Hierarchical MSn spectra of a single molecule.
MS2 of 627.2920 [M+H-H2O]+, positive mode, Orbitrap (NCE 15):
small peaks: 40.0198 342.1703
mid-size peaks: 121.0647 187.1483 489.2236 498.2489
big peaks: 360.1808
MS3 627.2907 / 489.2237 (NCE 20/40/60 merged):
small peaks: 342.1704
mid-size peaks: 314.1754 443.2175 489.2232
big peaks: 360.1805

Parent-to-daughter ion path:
C33H43N2O10+, minus C8H10O2 gives C25H33N2O8+
1. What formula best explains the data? C33H44N2O11
2. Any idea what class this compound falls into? Carboxylic acids and derivatives / Pentacarboxylic acids and derivatives
3. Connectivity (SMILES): CC=CC=CC=CC(=O)OC1C(NC(CCC(=O)O)C(=O)O)C2=C(C(=O)N(C(CCC(=O)O)C(=O)O)C2)C2(C)CCCC(C)(C)C12
